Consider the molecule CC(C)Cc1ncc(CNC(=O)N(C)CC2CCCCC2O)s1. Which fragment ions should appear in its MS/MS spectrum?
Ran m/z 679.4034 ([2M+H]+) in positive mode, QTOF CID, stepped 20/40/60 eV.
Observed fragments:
126.129[24] 142.069[66] 144.139[75] 154.070[34] 169.137[22] 170.120[57] 181.138[36] 197.073[209] 322.196[92] 340.205[1000]
CCS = 265.2
